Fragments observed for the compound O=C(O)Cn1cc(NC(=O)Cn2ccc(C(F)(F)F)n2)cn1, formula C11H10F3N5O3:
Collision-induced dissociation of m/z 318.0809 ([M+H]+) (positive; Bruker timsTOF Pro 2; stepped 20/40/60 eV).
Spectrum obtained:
-----
{79.0288, 5} C4H3N2+
{81.0450, 9} C4H5N2+
{94.0402, 6} C4H4N3+
{96.0562, 8}
{99.0357, 8} C4H4FN2+
{101.0201, 16}
{108.0561, 16} C5H6N3+
{129.0265, 6}
{136.0510, 26} C6H6N3O+
{142.0615, 5} C5H8N3O2+
{149.0330, 100} C5H4F3N2+
{154.0620, 8}
{250.0740, 7} C10H9FN5O2+
{272.0759, 67} C10H9F3N5O+
{300.0701, 22} C11H9F3N5O2+
{318.0815, 96} C11H11F3N5O3+
-----
